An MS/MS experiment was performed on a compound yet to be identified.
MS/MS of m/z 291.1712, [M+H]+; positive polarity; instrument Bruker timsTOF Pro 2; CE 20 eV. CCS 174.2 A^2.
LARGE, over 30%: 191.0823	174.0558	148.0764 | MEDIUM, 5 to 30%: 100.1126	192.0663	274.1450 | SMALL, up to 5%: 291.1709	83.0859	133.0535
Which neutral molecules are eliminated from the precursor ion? H3N (ammonia) to 274.1450
Neutral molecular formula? C16H22N2O3
Title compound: N-(1-hydroxy-2-methylpentan-2-yl)-5-methoxy-1H-indole-2-carboxamide
Identify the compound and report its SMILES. C(C)(CO)(CCC)NC(=O)c1cc2cc(OC)ccc2[nH]1
